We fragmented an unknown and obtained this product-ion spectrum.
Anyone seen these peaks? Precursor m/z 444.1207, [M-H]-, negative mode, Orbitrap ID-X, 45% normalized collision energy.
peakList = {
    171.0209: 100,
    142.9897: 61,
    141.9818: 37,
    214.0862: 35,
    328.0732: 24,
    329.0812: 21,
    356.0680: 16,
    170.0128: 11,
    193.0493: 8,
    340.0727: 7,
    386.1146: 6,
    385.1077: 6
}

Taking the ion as [M-H]-, the neutral mass is 444.1207 + 1.0073 = 445.1280 Da.
Formula: C23H24ClNO6, -2.8 ppm, RDBE 12 (one of 128 candidates at 5 ppm).
Formulas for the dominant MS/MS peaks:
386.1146 C21H21ClNO4-, loss of C2H2O2
385.1077 C21H20ClNO4-, loss of C2H3O2
356.0680 C19H15ClNO4-, loss of C4H8O2
340.0727 C19H15ClNO3-, loss of C4H8O3
328.0732 C18H15ClNO3-, loss of C5H8O3
193.0493 C10H9O4-, loss of C13H14ClNO2
171.0209 C8H8ClO2-, loss of C15H15NO4
170.0128 C8H7ClO2-, loss of C15H16NO4
We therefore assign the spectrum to C1(=O)CCCC2=C1C(c1cc(Cl)c(OCC(=O)O)c(OCC)c1)C1=C(CCCC1=O)N2, a compound of formula C23H24ClNO6.
